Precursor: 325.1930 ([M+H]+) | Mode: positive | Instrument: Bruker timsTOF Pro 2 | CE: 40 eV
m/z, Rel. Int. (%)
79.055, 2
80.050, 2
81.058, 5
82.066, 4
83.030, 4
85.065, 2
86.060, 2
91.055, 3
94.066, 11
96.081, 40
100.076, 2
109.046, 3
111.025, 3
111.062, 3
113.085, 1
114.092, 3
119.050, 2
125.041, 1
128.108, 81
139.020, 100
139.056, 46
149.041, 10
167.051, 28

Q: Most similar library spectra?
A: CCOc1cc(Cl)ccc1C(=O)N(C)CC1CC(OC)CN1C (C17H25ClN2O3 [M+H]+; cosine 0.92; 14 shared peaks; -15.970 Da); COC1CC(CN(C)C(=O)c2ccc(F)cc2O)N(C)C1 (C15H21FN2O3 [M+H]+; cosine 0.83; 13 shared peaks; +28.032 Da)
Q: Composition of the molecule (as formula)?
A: C17H25FN2O3
Q: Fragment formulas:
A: 167.051 C9H8FO2+; 149.041 C9H6FO+; 139.056 C8H8FO+; 139.020 C7H4FO2+; 128.108 C7H14NO+; 96.081 C6H10N+; 82.066 C5H8N+; 81.058 C5H7N+
Q: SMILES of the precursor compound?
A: CCOc1c(F)cccc1C(=O)N(C)CC1CC(OC)CN1C
